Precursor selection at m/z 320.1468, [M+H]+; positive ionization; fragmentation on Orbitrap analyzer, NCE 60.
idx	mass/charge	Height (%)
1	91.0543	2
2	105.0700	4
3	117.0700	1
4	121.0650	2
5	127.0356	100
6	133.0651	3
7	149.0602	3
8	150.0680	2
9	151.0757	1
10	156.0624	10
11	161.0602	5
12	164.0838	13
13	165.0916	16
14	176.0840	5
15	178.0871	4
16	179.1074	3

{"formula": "C18H19F2NO2", "smiles": "c12cc(OC)c(OC)cc1CCN(Cc1cc(F)cc(F)c1)C2"}
